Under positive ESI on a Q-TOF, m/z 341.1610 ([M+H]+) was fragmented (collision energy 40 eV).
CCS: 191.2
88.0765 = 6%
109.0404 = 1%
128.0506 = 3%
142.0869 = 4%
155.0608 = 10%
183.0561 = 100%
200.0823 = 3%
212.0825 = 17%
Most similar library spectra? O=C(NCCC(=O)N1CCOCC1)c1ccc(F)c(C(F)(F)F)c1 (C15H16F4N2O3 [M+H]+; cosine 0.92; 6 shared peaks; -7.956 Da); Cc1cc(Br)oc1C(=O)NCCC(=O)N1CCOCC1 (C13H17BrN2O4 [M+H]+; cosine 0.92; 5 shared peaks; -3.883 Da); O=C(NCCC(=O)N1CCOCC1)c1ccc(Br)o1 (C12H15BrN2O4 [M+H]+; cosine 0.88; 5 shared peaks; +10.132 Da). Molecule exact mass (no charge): 340.1535. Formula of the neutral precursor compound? C18H20N4O3. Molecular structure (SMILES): O=C(NCCC(=O)N1CCOCC1)c1cnc(-c2ccccc2)nc1.
